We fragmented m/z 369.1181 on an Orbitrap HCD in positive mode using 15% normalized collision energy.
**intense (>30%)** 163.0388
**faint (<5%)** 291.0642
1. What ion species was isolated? [M+H]+
2. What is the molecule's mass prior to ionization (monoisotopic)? 368.1107
3. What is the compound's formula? C17H20O9
4. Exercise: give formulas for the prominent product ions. 163.0388 C9H7O3+
5. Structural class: Organooxygen compounds / Alcohols and polyols
6. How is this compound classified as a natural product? Shikimates and Phenylpropanoids / Phenylpropanoids (C6-C3) / Cinnamic acids and derivatives
7. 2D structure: COC(=O)C1(O)CC(O)C(O)C(OC(=O)C=Cc2ccc(O)c(O)c2)C1
8. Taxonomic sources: Sinoadina racemosa, Chimarrhis turbinata and others
